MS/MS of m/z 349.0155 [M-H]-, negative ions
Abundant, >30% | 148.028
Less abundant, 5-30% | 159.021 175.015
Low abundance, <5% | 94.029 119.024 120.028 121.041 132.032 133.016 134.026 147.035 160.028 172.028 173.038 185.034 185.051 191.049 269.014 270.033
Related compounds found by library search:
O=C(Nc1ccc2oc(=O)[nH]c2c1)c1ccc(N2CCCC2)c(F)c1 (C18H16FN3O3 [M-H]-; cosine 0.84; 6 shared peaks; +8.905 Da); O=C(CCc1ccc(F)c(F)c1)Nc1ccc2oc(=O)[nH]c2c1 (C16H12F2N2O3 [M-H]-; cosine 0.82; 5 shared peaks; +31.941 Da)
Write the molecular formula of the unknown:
C16H12Cl2N2O3
SMILES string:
Clc1c(Cl)cccc1CCC(=O)Nc1ccc2oc(=O)[nH]c2c1
Instrument:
Bruker timsTOF Pro 2
Which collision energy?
60 eV
CCS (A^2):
178.5
